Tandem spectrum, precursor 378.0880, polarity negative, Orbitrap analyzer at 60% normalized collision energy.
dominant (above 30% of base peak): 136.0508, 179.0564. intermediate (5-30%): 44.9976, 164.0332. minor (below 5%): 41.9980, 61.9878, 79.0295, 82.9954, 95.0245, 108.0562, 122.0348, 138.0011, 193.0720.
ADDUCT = [M+HCOO]-
NEUTRAL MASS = 333.0896
CANDIDATE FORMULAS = C15H21Cl2NO3 (-0.2 ppm), C14H15N5O3S (+0.7 ppm), C10H19F3N3O2PS (+3.1 ppm), C11H22ClF2N3S2 (-4.1 ppm); 37 CHNOPSFCl formulas within 5 ppm
FORMULA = C14H15N5O3S
SMILES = O=c1c2c(ncn2CC(=O)NCc2ccsc2)n(C)c(=O)n1C
